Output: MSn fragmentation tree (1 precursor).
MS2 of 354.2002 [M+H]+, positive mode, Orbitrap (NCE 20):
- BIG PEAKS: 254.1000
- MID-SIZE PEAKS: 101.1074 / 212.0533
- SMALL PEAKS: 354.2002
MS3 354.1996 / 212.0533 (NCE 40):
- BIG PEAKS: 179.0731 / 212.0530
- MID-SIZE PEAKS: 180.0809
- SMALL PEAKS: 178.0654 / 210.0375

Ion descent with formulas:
C21H28N3S+, minus C8H18N2 gives C13H10NS+
{"formula": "C21H27N3S", "smiles": "CC(C)c1ccc2c(c1)C(N1CCN(C)CC1)Cc1cccnc1S2"}
